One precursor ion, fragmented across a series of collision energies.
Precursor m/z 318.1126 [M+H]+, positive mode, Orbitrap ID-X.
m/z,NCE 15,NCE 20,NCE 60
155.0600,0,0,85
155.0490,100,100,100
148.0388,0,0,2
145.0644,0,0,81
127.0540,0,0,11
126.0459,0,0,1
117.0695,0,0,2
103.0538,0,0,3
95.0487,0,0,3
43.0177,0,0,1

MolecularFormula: C20H15NO3
Any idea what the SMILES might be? O=C(CC1(O)C(=O)Nc2ccccc21)c1ccc2ccccc2c1
